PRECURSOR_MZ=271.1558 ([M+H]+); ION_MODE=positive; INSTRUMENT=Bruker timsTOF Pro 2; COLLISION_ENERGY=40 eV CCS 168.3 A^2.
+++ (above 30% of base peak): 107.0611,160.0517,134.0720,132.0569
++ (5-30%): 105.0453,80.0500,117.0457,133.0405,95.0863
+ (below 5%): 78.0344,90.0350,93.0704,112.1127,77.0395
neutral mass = 270.1481
candidate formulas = C7H20ClFN8 (+0.6 ppm), C15H18N4O (+1.7 ppm), C12H19FN4O2 (-2.5 ppm), C12H24F2O2S (+7.5 ppm), C11H24ClFN2O2 (-9.3 ppm); 16 CHNOPSFCl formulas within 10 ppm
formula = C15H18N4O
fragments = 160.0517 C8H6N3O+; 134.0720 C7H8N3+; 132.0569 C7H6N3+; 117.0457 C7H5N2+; 107.0611 C6H7N2+; 105.0453 C6H5N2+; 95.0863 C7H11+; 80.0500 C5H6N+
smiles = CC1CC1C1CC1NC(=O)Nc1cnn2ccccc12
